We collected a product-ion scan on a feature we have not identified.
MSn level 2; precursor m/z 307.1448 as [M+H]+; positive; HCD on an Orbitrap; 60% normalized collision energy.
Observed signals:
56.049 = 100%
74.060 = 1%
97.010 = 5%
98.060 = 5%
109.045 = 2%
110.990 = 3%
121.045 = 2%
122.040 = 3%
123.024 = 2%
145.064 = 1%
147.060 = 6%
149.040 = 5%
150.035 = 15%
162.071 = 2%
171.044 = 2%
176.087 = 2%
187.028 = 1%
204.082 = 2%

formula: C16H19FN2O3
smiles: CC1=C(C(=O)OC(C)C)C(c2ccccc2F)NC(=O)N1C
